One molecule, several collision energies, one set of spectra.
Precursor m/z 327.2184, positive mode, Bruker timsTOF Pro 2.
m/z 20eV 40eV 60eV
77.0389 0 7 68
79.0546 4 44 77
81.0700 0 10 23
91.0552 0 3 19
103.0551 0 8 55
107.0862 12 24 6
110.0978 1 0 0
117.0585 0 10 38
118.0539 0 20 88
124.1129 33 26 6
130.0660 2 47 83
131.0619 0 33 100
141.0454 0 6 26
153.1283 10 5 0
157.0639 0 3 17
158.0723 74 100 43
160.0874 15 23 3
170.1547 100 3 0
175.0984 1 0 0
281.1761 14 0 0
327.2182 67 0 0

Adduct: [M+H]+
Fragments: 281.1761 C17H21N4+, 170.1547 C10H20NO+, 160.0874 C9H10N3+, 158.0723 C9H8N3+, 141.0454 C9H5N2+, 124.1129 C8H14N+, 107.0862 C8H11+, 103.0551 C8H7+
Formula: C19H26N4O
Smiles: CCOC1CC(NCc2c[nH]nc2-c2cccnc2)C12CCCC2
